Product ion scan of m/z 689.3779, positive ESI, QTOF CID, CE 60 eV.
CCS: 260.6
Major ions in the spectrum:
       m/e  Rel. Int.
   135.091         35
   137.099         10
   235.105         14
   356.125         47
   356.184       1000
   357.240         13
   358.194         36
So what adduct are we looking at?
[2M+Na]+
Candidate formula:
C19H27NO4
Write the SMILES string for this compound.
CC(C)CC1OCCCC1NC(=O)Cc1ccc2c(c1)OCCO2
